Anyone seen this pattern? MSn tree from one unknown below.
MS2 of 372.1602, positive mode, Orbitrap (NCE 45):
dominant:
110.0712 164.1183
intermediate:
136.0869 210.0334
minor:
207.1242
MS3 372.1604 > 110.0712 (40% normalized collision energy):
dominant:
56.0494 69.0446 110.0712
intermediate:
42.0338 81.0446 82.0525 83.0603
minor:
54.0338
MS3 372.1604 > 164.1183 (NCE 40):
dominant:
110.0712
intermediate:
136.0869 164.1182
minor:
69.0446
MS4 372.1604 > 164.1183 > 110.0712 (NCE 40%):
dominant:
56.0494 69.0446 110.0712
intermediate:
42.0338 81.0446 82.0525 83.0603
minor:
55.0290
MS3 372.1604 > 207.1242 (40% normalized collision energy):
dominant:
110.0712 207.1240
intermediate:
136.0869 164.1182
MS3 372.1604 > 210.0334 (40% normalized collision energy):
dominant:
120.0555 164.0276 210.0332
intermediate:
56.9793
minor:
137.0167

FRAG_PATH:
C17H22N7OS+ -(C12H14N4OS)-> C5H8N3+
C17H22N7OS+ -(C8H8N4OS)-> C9H14N3+ -(C4H6)-> C5H8N3+
C17H22N7OS+ -(C7H7N3S)-> C10H15N4O+
ADDUCT: [M+H]+
FORMULA: C17H21N7OS
SMILES: Cn1cc(-c2nc(C(=O)NC3CCN(c4nccn4C)CC3)cs2)cn1
